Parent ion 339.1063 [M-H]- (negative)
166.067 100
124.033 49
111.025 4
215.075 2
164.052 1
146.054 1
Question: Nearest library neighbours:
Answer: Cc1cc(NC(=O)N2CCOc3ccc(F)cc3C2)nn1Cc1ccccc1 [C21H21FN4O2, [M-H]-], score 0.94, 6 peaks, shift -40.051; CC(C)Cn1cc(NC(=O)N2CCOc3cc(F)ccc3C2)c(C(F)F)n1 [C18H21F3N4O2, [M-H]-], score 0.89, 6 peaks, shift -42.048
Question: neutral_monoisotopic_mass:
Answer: 340.1147
Question: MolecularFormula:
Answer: C15H15F3N4O2
Question: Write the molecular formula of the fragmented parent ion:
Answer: C15H14F3N4O2-
Question: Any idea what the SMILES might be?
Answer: Cn1ncc(NC(=O)N2CCOc3cccc(F)c3C2)c1C(F)F
Question: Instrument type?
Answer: Bruker timsTOF Pro 2
Question: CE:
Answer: 20/40/60 eV combined
Question: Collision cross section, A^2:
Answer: 171.6
